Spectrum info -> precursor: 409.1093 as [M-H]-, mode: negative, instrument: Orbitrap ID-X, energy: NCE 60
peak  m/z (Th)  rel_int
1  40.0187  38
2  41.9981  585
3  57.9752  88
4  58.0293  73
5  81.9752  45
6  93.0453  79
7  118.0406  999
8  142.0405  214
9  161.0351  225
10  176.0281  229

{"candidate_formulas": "C19H23F5S2 (+1.1 ppm), C19H18N6O3S (+1.1 ppm), C15H23FN2O8S (+1.6 ppm), C17H20FN4O5P (+2.5 ppm), C15H26N2O7S2 (-3.8 ppm); 107 CHNOPSFCl formulas within 5 ppm", "formula": "C19H18N6O3S", "precursor_ion": "C19H17N6O3S-", "smiles": "NC(=O)CCNC(=O)c1ccc(NC(=O)c2csc(Nc3ccccn3)n2)cc1"}
